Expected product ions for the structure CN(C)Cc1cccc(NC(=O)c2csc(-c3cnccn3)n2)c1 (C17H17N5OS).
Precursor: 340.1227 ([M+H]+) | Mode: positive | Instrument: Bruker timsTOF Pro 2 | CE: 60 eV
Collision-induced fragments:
> 190.0077 = 502 <C8H4N3OS+>
> 175.0090 = 607 <C7H3N4S+>
> 162.0377 = 999
> 162.0126 = 437 <C7H4N3S+>
> 156.0445 = 256
> 147.0266 = 486
> 147.0139 = 294
> 146.0605 = 379 <C9H8NO+>
> 135.0265 = 493
> 132.0448 = 427 <C8H6NO+>
> 130.0655 = 292 <C9H8N+>
> 128.0497 = 374
> 118.0655 = 405 <C8H8N+>
> 103.0548 = 253 <C8H7+>
> 91.0546 = 363 <C7H7+>
> 77.0384 = 244 <C6H5+>
